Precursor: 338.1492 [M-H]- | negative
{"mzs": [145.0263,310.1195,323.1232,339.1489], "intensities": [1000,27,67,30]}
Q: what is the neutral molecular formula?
C17H20F3N3O
Losses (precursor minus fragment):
CH3 (a methyl radical) to 323.1232
Calc. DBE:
8
Functional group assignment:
amide, benzene ring, pyrazole, trifluoromethyl
Any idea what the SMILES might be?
CCn1nc(C)c(C(=O)NC(C)c2ccc(C(F)(F)F)cc2)c1C
Compound:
1-ethyl-3,5-dimethyl-N-{1-[4-(trifluoromethyl)phenyl]ethyl}-1H-pyrazole-4-carboxamide
Instrument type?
Bruker timsTOF Pro 2
CE:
40 eV
Collision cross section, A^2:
183.9
